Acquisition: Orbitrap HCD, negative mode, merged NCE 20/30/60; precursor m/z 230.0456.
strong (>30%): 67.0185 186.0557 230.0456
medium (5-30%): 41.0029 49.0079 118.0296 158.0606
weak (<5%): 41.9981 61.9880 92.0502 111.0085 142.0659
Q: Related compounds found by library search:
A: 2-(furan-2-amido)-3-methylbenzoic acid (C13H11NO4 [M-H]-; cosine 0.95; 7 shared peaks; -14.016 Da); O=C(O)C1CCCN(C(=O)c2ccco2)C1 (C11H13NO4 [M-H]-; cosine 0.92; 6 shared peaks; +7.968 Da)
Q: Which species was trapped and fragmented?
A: [M-H]-
Q: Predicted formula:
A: C12H9NO4
Q: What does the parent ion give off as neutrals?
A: CO2 (carbon dioxide) to 186.0557
Q: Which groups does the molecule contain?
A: carboxylic acid; amide; benzene ring; furan
Q: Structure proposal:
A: o1cccc1C(=O)Nc1ccccc1C(=O)O
Q: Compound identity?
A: 2-(furan-2-amido)benzoic acid
